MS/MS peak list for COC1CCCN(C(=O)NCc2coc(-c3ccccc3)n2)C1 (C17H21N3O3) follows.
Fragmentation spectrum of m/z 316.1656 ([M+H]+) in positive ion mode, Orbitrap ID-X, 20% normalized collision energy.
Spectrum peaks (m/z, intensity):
strong (>30%): 116.107 [C6H14NO+] 201.066 [C11H9N2O2+]
medium (5-30%): 84.081 [C5H10N+] 142.086 [C7H12NO2+] 158.060 [C10H8NO+] 213.124 316.165 [C17H22N3O3+]
weak (<5%): 160.097
